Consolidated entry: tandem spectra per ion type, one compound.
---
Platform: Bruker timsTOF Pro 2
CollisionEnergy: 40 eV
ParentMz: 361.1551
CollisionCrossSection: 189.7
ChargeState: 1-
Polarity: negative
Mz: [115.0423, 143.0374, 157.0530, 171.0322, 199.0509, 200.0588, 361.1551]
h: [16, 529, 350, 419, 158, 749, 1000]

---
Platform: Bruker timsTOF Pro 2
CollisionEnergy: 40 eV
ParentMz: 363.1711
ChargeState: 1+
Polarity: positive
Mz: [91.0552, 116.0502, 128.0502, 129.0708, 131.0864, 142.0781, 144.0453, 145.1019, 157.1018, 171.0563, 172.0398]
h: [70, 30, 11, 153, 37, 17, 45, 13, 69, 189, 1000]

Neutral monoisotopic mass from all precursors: 362.1624 from 361.1551 as [M-H]-; 362.1638 from 363.1711 as [M+H]+.
Q: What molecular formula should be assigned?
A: C22H22N2O3
Q: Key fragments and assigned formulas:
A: from the [M+H]+ precursor, 172.0398 C10H6NO2+; 171.0563 C10H7N2O+; 157.1018 C12H13+; 129.0708 C10H9+; 91.0552 C7H7+
Q: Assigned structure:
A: N(CC1(c2ccccc2)CCOCC1)C(=O)c1c[nH]c2ccccc2c1=O
